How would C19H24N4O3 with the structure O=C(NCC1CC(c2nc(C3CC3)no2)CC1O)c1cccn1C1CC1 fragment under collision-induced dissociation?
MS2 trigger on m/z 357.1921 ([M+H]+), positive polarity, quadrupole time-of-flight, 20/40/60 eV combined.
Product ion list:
77.039 64
78.036 21
79.055 117
106.066 618
108.082 22
134.061 999
206.129 34
339.182 43
357.192 191
